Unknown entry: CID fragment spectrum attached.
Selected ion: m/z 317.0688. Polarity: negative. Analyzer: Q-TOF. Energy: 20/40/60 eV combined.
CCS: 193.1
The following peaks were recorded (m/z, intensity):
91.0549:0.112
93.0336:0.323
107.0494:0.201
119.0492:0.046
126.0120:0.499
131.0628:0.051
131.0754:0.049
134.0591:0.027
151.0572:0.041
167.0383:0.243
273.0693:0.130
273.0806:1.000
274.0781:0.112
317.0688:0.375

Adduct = [M-H]-
Neutral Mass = 318.0771
Fragments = 273.0806 C15H14ClN2O-; 167.0383 C8H8ClN2-; 131.0754 C9H9N-; 126.0120 C6H5ClN-; 119.0492 C8H7O-; 107.0494 C7H7O-; 93.0336 C6H5O-; 91.0549 C7H7-
Neutral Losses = CO2 (carbon dioxide) to 273.0806
Formula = C16H15ClN2O3
Groups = carboxylic acid; tertiary amine; benzene ring; pyridine; aryl chloride
Smiles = O=C(O)c1cccc2c1OCCN(Cc1cncc(Cl)c1)C2
